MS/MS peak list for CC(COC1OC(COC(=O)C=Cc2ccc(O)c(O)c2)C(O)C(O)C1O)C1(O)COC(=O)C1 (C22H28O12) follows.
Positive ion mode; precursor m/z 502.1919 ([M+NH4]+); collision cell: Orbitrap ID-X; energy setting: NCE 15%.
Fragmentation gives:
# Abundant [over 30%]
163.039 [C9H7O3+], 325.092 [C15H17O8+]
# Less abundant [5 to 30%]
181.050 [C9H9O4+]
# Low abundance [up to 5%]
147.044 [C9H7O2+], 161.081 [C7H13O4+], 307.082 [C15H15O7+], 309.098 [C15H17O7+]
